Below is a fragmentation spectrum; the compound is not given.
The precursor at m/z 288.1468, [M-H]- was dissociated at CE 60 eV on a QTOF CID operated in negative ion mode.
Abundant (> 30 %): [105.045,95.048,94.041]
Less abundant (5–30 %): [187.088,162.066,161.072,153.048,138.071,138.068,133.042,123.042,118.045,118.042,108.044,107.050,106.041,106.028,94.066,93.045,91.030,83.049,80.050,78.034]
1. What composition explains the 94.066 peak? C6H8N-
2. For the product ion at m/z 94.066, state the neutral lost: C8H10N4O2
3. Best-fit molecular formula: C14H19N5O2
4. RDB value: 8
5. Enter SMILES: COC1CN(C(=O)c2c(C)ccn2C)CC1c1c[nH]nn1
